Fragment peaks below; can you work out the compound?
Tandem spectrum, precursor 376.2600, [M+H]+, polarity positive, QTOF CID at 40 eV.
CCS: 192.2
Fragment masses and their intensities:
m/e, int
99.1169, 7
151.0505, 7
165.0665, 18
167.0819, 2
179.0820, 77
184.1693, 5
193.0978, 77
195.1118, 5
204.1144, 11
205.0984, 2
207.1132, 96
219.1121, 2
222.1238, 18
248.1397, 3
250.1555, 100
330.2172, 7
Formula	C21H33N3O3
Smiles	c1(N2CCCN(C(=O)C(C)C(CC)CC)CC2)ccc(C(=O)OCC)cn1
